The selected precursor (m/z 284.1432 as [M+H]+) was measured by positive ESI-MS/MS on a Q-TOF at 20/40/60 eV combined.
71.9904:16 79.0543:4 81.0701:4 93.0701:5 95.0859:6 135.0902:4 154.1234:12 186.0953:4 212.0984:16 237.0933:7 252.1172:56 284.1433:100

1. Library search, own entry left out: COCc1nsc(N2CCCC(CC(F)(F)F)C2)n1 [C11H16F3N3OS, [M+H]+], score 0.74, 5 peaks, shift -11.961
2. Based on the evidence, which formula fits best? C13H21N3O2S
3. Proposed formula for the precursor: C13H22N3O2S+
4. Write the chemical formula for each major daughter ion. 252.1172 C12H18N3OS+; 154.1234 C9H16NO+; 95.0859 C7H11+; 93.0701 C7H9+; 79.0543 C6H7+
5. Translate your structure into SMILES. COCc1nsc(N2CCC3(CCOCC3)C2C)n1
6. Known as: 2-[3-(methoxymethyl)-1,2,4-thiadiazol-5-yl]-1-methyl-8-oxa-2-azaspiro[4.5]decane
